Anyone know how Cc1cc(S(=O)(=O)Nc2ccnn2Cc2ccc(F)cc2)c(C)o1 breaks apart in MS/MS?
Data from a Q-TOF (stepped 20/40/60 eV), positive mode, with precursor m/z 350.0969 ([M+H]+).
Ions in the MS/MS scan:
# +++ above 30% of base peak
109.046
# ++ 5-30%
203.087 / 83.030
# + below 5%
286.136 / 350.098 / 177.090 / 96.057
